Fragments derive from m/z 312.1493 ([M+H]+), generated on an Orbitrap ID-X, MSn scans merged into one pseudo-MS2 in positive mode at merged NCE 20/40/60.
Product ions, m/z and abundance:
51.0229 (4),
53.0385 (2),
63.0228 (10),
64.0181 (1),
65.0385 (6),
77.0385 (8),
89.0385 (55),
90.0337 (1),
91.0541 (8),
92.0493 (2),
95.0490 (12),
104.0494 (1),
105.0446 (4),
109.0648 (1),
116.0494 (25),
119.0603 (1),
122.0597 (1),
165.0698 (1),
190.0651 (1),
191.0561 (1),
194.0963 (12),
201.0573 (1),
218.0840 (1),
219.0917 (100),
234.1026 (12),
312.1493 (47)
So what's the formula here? C21H17N3. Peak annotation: 234.1026 C15H12N3+, 219.0917 C15H11N2+, 77.0385 C6H5+. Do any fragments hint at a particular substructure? 77.0385 = phenyl. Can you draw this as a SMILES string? Cc1ccc2nc(-c3ccccc3)nc(-c3ccc(N)cc3)c2c1.
